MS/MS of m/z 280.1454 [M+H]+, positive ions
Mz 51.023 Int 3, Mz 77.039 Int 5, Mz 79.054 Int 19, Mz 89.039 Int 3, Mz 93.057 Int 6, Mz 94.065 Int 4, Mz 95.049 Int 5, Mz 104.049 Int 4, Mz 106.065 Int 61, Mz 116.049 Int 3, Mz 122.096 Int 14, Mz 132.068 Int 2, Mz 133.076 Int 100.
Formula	C17H17N3O
Fragments	133.076 C8H9N2+; 106.065 C7H8N+; 79.054 C6H7+
Diagnostic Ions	77.039 = phenyl
Smiles	CCc1ccc(NC(=O)Nc2c[nH]c3ccccc23)cc1
Instrument	Orbitrap ID-X, MSn scans merged into one pseudo-MS2
Collision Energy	stepped or merged NCE 20/30/40/60
